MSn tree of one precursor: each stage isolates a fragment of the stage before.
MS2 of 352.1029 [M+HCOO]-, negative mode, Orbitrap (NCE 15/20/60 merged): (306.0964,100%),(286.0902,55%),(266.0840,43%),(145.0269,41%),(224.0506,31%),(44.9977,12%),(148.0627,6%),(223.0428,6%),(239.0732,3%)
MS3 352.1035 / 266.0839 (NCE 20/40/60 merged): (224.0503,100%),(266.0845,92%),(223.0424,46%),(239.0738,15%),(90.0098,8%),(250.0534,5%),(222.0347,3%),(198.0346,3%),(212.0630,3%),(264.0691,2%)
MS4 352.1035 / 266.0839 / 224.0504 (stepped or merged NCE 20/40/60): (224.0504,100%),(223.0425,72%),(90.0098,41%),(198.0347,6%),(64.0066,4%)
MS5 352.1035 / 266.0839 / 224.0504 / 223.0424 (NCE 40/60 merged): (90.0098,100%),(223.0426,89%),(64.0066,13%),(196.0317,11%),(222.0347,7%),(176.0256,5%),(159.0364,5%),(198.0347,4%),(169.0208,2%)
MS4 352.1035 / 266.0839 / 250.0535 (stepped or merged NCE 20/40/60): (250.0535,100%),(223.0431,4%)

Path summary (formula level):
C15H13F3N5O2-, minus CH4F2O2 gives C14H9FN5-, minus C2H4N gives C12H5FN4-, minus H gives C12H4FN4-
C15H13F3N5O2-, minus CH4F2O2 gives C14H9FN5-, minus CH4 gives C13H5FN5-
Neutral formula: C14H12F3N5. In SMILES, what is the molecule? Cn1ncc2c(NCCc3ccc(F)c(F)c3F)ncnc21.
